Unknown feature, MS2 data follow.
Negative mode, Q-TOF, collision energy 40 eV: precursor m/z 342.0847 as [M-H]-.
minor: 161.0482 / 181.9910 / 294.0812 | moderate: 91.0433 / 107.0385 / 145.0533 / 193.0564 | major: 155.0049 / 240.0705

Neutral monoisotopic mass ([M-H]-): 342.0847 + 1.0073 = 343.0920 Da
Of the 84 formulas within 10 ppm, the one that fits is C15H21NO4S2 (+2.3 ppm, RDBE 6).
Major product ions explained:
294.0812 C14H16NO4S-, loss of methanethiol (CH4S)
240.0705 C11H14NO3S-, loss of C4H6OS
155.0049 C6H5NO2S-, loss of C9H15O2S
145.0533 C9H7NO-, loss of C6H13O3S2
91.0433 C6H5N-, loss of C9H15O4S2
Fragment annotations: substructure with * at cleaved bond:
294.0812 *C(C)C(=O)Nc1ccc(S(=O)(=O)CC2CCCO2)cc1
240.0705 *Nc1ccc(S(=O)(=O)CC2CCCO2)cc1
155.0049 *Nc1ccc(S(*)(=O)=O)cc1
145.0533 *c1ccc(NC(=O)C(*)C)cc1
Answer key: 2-(methylsulfanyl)-N-{4-[(oxolan-2-yl)methanesulfonyl]phenyl}propanamide (C15H21NO4S2); SMILES CSC(C)C(=O)Nc1ccc(S(=O)(=O)CC2CCCO2)cc1
